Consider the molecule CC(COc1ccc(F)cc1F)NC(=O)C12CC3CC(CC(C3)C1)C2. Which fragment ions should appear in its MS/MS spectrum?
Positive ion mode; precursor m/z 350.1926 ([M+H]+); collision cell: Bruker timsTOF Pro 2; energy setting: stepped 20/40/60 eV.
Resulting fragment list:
    77.039 ... 3 = C6H5+
    79.054 ... 6 = C6H7+
    91.055 ... 2
    93.070 ... 9 = C7H9+
    107.086 ... 7 = C8H11+
    135.117 ... 100 = C10H15+
    220.170 ... 5 = C14H22NO+
    350.193 ... 41 = C20H26F2NO2+
Collision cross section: 184.5
